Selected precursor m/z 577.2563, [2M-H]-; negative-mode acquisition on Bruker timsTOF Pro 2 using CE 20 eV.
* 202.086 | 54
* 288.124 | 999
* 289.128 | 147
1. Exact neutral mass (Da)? 289.1314
2. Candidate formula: C16H19NO4
3. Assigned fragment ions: 288.124 C16H18NO4-; 202.086 C12H12NO2-
4. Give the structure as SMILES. CC(CN(C(=O)c1ccc2c(c1)CCO2)C1CC1)C(=O)O
